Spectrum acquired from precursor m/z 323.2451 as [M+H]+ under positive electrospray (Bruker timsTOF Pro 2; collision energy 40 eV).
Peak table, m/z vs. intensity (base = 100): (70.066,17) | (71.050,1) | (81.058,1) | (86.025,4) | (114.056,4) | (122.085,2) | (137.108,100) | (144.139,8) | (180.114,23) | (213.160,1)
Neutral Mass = 322.2369
Precursor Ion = C17H31N4O2+
Fragments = 180.114 C9H14N3O+, 137.108 C8H13N2+, 70.066 C4H8N+
Diagnostic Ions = 70.066 = pyrrolinium (proline/pyrrolidine immonium)
Formula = C17H30N4O2
Rdbe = 5
Groups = urea, pyrrolidine, pyrazole
Smiles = Cc1nn(C)c(C)c1CCNC(=O)N1CCC(OCC(C)C)C1
